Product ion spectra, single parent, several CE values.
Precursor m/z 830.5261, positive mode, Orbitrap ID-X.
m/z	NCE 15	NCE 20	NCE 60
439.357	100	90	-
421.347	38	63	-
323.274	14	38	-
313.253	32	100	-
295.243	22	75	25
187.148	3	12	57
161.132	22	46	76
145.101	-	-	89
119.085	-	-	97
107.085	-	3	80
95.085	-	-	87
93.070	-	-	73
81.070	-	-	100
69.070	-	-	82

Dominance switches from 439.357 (C30H47O2+) to 81.070 (C6H9+) across the collision energy range.
adduct	[M+NH4]+
formula	C43H72O14
class	Steroidal glycosides
np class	Terpenoids / Triterpenoids / Cucurbitane triterpenoids
smiles	COC1C=C2C(CCC(OC3OC(CO)C(O)C(O)C3O)C2(C)C)C2(C)CCC3(C)C(C(C)C(O)C(C=C(C)C)OC4OC(CO)C(O)C(O)C4O)CCC3(C)C12
name	Karaviloside V
